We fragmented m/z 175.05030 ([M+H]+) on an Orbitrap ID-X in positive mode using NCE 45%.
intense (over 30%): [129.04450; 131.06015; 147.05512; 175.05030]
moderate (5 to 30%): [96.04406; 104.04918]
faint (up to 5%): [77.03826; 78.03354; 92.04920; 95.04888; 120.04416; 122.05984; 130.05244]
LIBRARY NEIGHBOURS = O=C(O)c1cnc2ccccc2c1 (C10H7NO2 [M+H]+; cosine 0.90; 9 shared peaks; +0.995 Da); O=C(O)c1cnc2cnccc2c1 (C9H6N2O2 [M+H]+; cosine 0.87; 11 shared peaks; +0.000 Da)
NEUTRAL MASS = 174.0429
FORMULA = C9H6N2O2
FRAGMENTS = 147.05512 C8H7N2O+; 131.06015 C8H7N2+; 129.04450 C8H5N2+
SMILES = O=C(O)c1cnc2cccnc2c1
